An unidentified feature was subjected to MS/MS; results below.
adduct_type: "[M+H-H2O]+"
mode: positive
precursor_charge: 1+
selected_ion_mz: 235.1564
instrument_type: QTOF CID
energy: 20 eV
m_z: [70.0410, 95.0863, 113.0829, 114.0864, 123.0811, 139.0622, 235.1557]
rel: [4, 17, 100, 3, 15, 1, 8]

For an [M+H-H2O]+ ion, the uncharged species has mass 235.1564 + 17.0033 = 252.1597 Da.
My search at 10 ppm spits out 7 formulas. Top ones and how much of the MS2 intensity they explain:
C9H21FN4O3 -0.3 ppm, 98%
C10H25N2O3P -2.3 ppm, 87%
C11H25ClN2O2 -3.0 ppm, 75%
C12H20N4O2 +4.2 ppm, 98%
C9H24N4O2S -9.2 ppm, 86%
Coverage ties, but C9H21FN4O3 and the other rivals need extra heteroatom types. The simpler C12H20N4O2 is right (+4.2 ppm; RDBE 5).
Assigned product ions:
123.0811 C8H11O+, loss of C4H8N4
113.0829 C4H9N4+, loss of C8H10O
95.0863 C7H11+, loss of C5H8N4O
70.0410 C2H4N3+, loss of C10H15NO
For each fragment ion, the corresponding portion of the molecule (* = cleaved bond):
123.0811 *C(=O)CC1(*)CCCCC1
113.0829 *N(C)Cc1nnc[nH]1
95.0863 *CC1(*)CCCCC1
70.0410 *c1nnc[nH]1
These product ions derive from CN(Cc1nnc[nH]1)C(=O)CC1(O)CCCCC1, molecular formula C12H20N4O2.
